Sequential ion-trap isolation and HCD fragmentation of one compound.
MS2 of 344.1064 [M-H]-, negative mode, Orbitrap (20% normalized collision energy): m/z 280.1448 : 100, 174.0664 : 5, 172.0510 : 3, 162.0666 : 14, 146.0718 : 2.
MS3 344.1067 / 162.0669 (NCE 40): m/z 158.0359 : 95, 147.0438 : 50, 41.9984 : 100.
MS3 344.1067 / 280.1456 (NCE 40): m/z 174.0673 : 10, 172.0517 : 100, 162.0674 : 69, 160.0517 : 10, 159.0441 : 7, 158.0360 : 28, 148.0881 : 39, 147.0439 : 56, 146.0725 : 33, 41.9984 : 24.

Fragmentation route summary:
C17H18N3O3S-, minus O2S gives C17H18N3O-
What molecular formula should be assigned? C17H19N3O3S. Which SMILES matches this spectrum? CC(C(=O)Nc1ccc2c(c1)N(C)S(=O)(=O)N2C)c1ccccc1.
